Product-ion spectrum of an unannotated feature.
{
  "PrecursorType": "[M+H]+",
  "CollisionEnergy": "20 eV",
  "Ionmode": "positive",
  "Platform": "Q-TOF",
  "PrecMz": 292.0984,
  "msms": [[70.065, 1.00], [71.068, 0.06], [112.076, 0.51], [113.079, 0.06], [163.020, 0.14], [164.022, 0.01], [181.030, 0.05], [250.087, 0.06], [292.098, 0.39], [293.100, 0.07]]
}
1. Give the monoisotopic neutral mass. 291.0907
2. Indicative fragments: 70.065 = pyrrolinium (proline/pyrrolidine immonium)
3. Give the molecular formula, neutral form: C15H14FNO4
4. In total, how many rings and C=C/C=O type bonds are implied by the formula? 9
5. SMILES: CC(=O)N1CCC(OC(=O)c2cc3cc(F)ccc3o2)C1
